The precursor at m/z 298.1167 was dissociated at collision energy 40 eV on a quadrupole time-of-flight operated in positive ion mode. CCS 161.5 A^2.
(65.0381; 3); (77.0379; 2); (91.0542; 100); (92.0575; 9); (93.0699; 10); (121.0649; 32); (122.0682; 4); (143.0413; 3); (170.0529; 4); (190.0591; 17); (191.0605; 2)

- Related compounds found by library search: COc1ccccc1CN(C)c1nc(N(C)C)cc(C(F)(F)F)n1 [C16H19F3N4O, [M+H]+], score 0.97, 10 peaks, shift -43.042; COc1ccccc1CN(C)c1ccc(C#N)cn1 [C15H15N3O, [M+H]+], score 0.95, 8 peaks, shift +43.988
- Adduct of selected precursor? [M+H]+
- What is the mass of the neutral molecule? 297.1089
- Which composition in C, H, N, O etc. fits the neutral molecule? C14H14F3N3O
- Marker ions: 91.0542 = benzyl/tropylium, 77.0379 = phenyl
- Output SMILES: c1(OC)ccccc1CNc1nc(C)cc(C(F)(F)F)n1
